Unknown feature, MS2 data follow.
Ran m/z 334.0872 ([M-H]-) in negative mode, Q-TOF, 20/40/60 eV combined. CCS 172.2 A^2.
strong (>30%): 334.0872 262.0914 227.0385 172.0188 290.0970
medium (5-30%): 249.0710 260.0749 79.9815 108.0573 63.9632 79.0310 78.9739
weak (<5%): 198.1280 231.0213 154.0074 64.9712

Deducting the [M-H]- adduct from the precursor gives 334.0872 + 1.0073 = 335.0945 Da.
Got 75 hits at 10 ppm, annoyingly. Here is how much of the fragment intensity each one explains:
C15H17N3O4S +1.5 ppm, 99%
C12H18FN3O5S -1.9 ppm, 99%
C10H18ClN7O2S +4.0 ppm, 99%
C9H18N7O3PS +4.6 ppm, 99%
Coverage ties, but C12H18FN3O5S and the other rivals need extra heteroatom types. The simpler C15H17N3O4S is right (+1.5 ppm; RDBE 9).
Candidate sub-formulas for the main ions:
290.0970 C14H16N3O2S-, loss of carbon dioxide (CO2)
227.0385 C10H11O4S-, loss of C5H5N3
172.0188 C5H6N3O2S-, loss of C10H10O2
108.0573 C5H6N3-, loss of C10H10O4S
79.9815 H2NO2S-, loss of C15H14N2O2
79.0310 C4H3N2-, loss of C11H13NO4S
78.9739 HNO2S-, loss of C15H15N2O2
63.9632 O2S-, loss of C15H16N3O2
Rough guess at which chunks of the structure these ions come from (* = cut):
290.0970 *c1ccc(C(C)C)c(S(=O)(=O)NCc2cccnn2)c1
227.0385 *S(=O)(=O)c1cc(C(=O)O)ccc1C(C)C
172.0188 *S(=O)(=O)NCc1cccnn1
108.0573 *NCc1cccnn1
Name: 4-(propan-2-yl)-3-{[(pyridazin-3-yl)methyl]sulfamoyl}benzoic acid; Formula: C15H17N3O4S; SMILES: CC(C)c1ccc(C(=O)O)cc1S(=O)(=O)NCc1cccnn1
